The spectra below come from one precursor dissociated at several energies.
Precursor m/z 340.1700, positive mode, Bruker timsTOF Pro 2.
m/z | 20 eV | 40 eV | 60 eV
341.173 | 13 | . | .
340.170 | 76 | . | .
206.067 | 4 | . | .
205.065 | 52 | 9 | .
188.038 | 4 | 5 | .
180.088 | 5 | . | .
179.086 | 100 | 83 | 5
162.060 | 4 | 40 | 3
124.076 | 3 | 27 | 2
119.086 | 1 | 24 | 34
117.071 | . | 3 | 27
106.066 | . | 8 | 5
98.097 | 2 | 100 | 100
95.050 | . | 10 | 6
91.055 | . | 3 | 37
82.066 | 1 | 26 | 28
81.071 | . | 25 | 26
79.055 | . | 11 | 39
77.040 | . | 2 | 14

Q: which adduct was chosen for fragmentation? [M+H]+. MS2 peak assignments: 162.060 C6H12NO2S+; 124.076 C7H10NO+; 119.086 C9H11+; 117.071 C9H9+; 98.097 C6H12N+; 95.050 C6H7O+; 91.055 C7H7+; 82.066 C5H8N+. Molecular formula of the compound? C16H25N3O3S. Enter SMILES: Cc1cccc(CCNC(=O)N2CCC(CS(N)(=O)=O)CC2)c1. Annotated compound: N-[2-(3-methylphenyl)ethyl]-4-(sulfamoylmethyl)piperidine-1-carboxamide.
